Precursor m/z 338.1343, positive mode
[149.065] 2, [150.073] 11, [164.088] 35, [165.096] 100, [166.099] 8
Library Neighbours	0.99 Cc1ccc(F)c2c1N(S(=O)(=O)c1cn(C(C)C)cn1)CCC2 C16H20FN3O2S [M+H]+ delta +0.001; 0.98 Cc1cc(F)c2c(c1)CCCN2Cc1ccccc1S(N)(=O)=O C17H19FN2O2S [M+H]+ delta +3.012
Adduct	[M+H]+
Formula	C16H20FN3O2S
Groups	aniline nitrogen; sulfonamide; benzene ring; imidazole; aryl fluoride
Name	1-[(1-ethyl-2-methyl-1H-imidazol-4-yl)sulfonyl]-7-fluoro-8-methyl-1,2,3,4-tetrahydroquinoline
Smiles	CCn1cc(S(=O)(=O)N2CCCc3ccc(F)c(C)c32)nc1C
Instrument	Bruker timsTOF Pro 2
Collision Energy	40 eV
